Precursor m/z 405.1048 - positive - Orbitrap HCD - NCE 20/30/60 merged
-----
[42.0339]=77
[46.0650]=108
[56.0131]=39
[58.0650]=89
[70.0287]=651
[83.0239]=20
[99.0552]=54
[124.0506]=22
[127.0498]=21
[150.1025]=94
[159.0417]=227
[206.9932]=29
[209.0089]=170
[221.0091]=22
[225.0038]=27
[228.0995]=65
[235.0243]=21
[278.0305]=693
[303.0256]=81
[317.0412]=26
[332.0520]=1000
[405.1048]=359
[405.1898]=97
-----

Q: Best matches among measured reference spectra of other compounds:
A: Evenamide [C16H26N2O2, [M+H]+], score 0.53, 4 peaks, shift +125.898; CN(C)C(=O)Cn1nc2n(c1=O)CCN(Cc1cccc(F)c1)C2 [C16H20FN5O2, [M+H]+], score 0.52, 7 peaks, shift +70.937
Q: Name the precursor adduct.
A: [M+H]+
Q: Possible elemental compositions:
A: C15H16ClF3N6O2 (0.0 ppm), C18H26ClO4PS (-0.7 ppm), C10H19ClF6N6S (-2.3 ppm), C9H20F4N4O7S (-3.4 ppm), C18H14F6N2O2 (+3.9 ppm); 106 CHNOPSFCl formulas within 5 ppm
Q: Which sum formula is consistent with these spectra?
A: C15H16ClF3N6O2
Q: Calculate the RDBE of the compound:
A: 9
Q: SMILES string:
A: n1(CC(=O)N(C)C)nc2n(c1=O)CCN(c1ncc(C(F)(F)F)cc1Cl)C2
